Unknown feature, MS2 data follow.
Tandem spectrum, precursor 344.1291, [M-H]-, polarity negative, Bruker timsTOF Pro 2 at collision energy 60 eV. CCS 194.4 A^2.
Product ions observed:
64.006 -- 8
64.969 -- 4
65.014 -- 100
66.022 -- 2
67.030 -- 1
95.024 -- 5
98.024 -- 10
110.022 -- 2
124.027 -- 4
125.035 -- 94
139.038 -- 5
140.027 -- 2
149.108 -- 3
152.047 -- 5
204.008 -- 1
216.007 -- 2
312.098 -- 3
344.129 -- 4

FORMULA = C14H23N3O5S
SMILES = COCCC1(CNS(=O)(=O)c2cc(C(=O)OC)n[nH]2)CCCC1
NAME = methyl 5-({[1-(2-methoxyethyl)cyclopentyl]methyl}sulfamoyl)-1H-pyrazole-3-carboxylate
